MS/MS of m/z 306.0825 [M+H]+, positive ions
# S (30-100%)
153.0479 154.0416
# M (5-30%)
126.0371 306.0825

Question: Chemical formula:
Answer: C15H16ClN3S
Question: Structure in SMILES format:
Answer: CC(=NNc1nc2c(s1)CCCC2)c1ccc(Cl)cc1
Question: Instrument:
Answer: Orbitrap ID-X
Question: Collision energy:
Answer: NCE 20%
